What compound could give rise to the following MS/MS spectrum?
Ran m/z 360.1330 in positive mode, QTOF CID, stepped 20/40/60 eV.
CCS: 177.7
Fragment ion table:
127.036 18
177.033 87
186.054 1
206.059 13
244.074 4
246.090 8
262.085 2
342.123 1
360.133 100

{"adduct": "[M+H]+", "formula": "C16H17F4N3O2", "smiles": "Cn1cc(OC2CN(Cc3ccc(F)cc3C(F)(F)F)CC2O)cn1"}
